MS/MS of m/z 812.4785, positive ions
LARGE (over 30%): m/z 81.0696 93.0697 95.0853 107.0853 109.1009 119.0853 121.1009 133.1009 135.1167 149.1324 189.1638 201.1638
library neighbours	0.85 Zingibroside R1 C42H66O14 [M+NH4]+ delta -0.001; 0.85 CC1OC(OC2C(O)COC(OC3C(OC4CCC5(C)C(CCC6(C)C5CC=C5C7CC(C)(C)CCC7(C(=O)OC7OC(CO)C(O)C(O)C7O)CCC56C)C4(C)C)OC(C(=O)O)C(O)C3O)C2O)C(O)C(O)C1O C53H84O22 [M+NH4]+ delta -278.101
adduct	[M+NH4]+
neutral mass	794.4453
formula	C42H66O14
class	Prenol lipids / Terpene glycosides
np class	Terpenoids > Triterpenoids
smiles	CC1(C)CCC2(C(=O)O)CCC3(C)C(=CCC4C5(C)CCC(OC6OC(C(=O)O)C(O)C(OC7OC(CO)C(O)C(O)C7O)C6O)C(C)(C)C5CCC43C)C2C1
name	Calenduloside G
reported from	Aralia elata, Aralia armata
instrument	Orbitrap ID-X
collision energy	NCE 60
